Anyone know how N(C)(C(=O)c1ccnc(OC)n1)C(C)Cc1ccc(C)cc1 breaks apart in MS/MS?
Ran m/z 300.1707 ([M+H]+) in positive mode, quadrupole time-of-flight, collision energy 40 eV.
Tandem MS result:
S [>30%] | 105.0703 [C8H9+]
M [5-30%] | 109.0403 [C5H5N2O+] / 150.0670 [C7H8N3O+]
W [<5%] | 77.0389 [C6H5+] / 79.0545 [C6H7+] / 103.0548 [C8H7+] / 133.1018 [C10H13+]
Ion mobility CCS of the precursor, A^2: 164.1
